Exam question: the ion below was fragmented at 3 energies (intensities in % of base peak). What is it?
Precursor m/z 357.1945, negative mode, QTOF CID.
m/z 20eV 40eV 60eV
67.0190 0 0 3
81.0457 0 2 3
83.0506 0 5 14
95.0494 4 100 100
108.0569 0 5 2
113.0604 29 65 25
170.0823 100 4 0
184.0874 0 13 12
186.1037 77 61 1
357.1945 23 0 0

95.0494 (C6H7O-) becomes the base peak at high energy, while 170.0823 (C8H12NO3-) holds that role at low energy.
ADDUCT	[M-H]-
FRAGMENTS	186.1037 C11H12N3-, 184.0874 C11H10N3-, 170.0823 C8H12NO3-, 113.0604 C6H9O2-, 95.0494 C6H7O-, 83.0506 C5H7O-
FORMULA	C19H26N4O3
SMILES	Cc1cc(NC(=O)NCC2(CO)CCOCC2)n(Cc2ccccc2)n1
